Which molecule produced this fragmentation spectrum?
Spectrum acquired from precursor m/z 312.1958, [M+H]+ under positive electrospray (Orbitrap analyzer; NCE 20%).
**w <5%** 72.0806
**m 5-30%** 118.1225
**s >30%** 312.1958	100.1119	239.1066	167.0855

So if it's [M+H]+, the molecule itself is 312.1958 - 1.0073 = 311.1885 Da.
12 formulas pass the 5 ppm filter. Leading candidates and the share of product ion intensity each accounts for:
C20H25NO2 0.0 ppm, 100%
C11H27FN5O2P -0.4 ppm, 100%
C10H23F2N7O2 +1.3 ppm, 82%
Tied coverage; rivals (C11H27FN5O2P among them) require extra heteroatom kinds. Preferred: C20H25NO2, 0.0 ppm, RDBE 9.
Annotated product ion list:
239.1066 C16H15O2+, loss of diethylamine (C4H11N)
167.0855 C13H11+, loss of C7H15NO2
118.1225 C6H16NO+, loss of C14H10O
100.1119 C6H14N+, loss of C14H12O2
The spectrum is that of adiphenine, C20H25NO2, SMILES CCN(CC)CCOC(=O)C(c1ccccc1)c1ccccc1.
